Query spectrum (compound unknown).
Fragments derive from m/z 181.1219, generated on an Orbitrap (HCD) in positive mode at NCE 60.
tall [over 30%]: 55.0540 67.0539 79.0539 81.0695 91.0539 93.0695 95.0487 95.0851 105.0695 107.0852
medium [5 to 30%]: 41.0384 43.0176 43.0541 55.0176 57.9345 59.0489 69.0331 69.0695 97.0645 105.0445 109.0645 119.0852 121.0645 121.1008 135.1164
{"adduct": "[M+H]+", "formula": "C11H16O2", "smiles": "CC1(C)CCCC2(C)OC(=O)C=C12", "name": "Dihydroactinidiolide"}
